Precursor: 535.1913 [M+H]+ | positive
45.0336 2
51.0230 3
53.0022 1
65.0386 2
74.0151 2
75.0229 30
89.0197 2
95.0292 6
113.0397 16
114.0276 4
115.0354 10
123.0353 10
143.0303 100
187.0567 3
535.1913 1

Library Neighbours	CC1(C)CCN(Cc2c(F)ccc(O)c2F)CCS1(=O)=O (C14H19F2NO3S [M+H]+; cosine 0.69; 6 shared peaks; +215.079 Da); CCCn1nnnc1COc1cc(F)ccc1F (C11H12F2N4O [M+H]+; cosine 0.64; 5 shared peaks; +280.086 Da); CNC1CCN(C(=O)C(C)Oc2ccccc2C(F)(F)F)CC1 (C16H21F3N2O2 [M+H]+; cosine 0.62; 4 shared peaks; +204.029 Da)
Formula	C27H24F2N6O4
Fragments	143.0303 C7H5F2O+; 115.0354 C6H5F2+; 114.0276 C6H4F2+; 95.0292 C6H4F+
Class	Organoheterocyclic compounds > Benzopyrazoles > Indazoles
Smiles	COc1cnccc1Nc1nc(-c2nn(Cc3c(F)cc(OCCO)cc3F)c3ccccc23)ncc1OC
Instrument	Orbitrap ID-X, MSn scans merged into one pseudo-MS2
Collision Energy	NCE 20/40/45/60 merged
